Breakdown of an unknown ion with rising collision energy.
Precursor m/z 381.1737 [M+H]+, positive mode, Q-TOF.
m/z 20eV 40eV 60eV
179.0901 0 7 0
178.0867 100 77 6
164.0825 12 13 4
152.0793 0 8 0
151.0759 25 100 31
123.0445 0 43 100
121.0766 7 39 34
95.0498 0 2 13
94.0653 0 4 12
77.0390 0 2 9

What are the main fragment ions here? 178.0867 C10H12NO2+; 151.0759 C9H11O2+; 121.0766 C7H9N2+; 94.0653 C6H8N+. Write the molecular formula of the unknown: C18H22F2N4O3. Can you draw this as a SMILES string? CCOc1cccc(CNC(=O)NC2CCc3[nH]ncc3C2)c1OC(F)F.
